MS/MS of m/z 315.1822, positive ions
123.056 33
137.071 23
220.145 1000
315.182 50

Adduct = [M+H]+
Formula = C17H22N4O2
Smiles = Cc1cc(C(=O)N2CCCC(COc3ccncc3)C2)n(C)n1
Instrument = Orbitrap ID-X
Collision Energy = 15% (normalized)
